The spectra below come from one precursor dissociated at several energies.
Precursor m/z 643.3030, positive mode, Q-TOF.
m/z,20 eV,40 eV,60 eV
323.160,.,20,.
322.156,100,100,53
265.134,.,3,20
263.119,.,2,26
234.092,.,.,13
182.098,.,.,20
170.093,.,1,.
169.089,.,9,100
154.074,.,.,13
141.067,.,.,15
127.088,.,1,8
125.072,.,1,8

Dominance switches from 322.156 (C19H20N3O2+) to 169.089 (C12H11N+) across the collision energy range.
{"adduct": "[2M+H]+", "fragments": "322.156 C19H20N3O2+, 182.098 C13H12N+, 169.089 C12H11N+, 141.067 C6H9N2O2+", "formula": "C19H19N3O2", "smiles": "Cn1c(CNc2ccc(-c3ccccc3)cc2)cc(=O)n(C)c1=O"}
